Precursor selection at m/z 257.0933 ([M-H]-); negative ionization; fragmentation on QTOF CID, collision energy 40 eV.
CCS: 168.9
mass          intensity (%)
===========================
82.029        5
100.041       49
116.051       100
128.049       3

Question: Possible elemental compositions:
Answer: C14H14N2O3 (+0.5 ppm), C12H16F2N2S (+1.4 ppm), C11H18ClF3O (+2.9 ppm), C13H19ClO3 (-6.6 ppm), C8H16F2N2O5 (-8.3 ppm); 25 CHNOPSFCl formulas within 10 ppm
Question: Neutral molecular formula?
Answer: C14H14N2O3
Question: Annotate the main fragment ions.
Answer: 116.051 C8H6N-; 100.041 C4H6NO2-; 82.029 C4H4NO-
Question: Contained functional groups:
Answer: carboxylic acid, amide, benzene ring, indole
Question: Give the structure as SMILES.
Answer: O=C(O)C1CN(C(=O)Cn2ccc3ccccc32)C1
